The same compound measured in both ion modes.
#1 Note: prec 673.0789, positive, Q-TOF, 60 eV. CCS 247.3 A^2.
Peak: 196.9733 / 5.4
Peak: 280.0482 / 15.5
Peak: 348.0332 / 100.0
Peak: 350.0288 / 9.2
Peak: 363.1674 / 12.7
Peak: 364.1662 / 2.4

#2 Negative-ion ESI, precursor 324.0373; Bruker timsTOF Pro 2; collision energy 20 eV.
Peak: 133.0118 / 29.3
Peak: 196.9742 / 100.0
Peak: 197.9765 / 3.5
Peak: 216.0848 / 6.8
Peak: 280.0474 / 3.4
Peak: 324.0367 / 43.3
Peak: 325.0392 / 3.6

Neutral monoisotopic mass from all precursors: 325.0448 from 673.0789 as [2M+Na]+; 325.0446 from 324.0373 as [M-H]-.
{"formula": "C14H15NO4S2", "fragments": "from the [2M+Na]+ precursor, 348.0332 C14H15NNaO4S2+", "smiles": "CC1CCC(C(=O)O)N1S(=O)(=O)c1csc2ccccc12"}
